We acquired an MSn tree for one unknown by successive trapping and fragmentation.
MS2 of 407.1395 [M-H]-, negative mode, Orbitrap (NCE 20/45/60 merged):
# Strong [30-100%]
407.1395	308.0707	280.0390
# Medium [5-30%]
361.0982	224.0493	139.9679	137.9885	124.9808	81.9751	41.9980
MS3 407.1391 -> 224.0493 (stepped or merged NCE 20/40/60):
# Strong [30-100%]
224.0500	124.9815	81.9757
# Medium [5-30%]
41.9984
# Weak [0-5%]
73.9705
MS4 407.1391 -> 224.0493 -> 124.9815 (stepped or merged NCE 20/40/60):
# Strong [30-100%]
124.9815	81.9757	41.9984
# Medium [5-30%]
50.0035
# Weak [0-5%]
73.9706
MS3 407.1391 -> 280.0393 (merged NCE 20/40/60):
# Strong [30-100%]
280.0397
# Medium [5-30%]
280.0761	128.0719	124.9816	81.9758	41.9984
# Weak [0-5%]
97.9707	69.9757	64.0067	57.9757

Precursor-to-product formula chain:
C18H23N4O5S- -(C9H13NO3)-> C9H10N3O2S-
- Empirical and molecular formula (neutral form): C18H24N4O5S
- SMILES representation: n1sc(C(=O)N2CCC(C(=O)OCC)CC2)c2[nH]c(=O)n(CCCC)c(=O)c12
